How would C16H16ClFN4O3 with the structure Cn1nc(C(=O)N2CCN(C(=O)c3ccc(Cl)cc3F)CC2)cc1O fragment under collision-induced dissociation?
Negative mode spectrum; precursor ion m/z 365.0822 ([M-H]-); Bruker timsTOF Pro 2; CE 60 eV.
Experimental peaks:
strong (>30%): 108.9841 [C6H2Cl-] 128.9913 [C6H3ClF-]
medium (5-30%): 166.0617 [C7H8N3O2-]
weak (<5%): 108.0336
